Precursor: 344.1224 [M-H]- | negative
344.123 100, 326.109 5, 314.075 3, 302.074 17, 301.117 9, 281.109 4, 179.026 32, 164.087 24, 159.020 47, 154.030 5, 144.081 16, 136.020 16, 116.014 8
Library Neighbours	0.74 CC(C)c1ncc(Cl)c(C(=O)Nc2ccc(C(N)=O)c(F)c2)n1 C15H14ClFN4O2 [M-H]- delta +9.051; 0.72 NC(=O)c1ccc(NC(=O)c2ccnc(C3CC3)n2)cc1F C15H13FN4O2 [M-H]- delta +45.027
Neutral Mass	345.1289
Formula	C18H17F2N3O2
Fragments	179.026 C8H4FN2O2-, 164.087 C10H11FN-, 159.020 C8H3N2O2-
Groups	amide, aniline nitrogen, benzene ring, pyrrolidine, aryl fluoride
Smiles	C(=O)(Nc1ccc(C(N)=O)c(F)c1)c1ccc(N2CCCC2)c(F)c1
Instrument	Bruker timsTOF Pro 2
Collision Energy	40 eV
Ccs	186.2
